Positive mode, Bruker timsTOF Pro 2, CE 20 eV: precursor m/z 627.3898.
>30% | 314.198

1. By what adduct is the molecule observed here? [2M+H]+
2. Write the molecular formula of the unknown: C17H23N5O
3. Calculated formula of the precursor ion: C34H47N10O2+
4. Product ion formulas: 314.198 C17H24N5O+
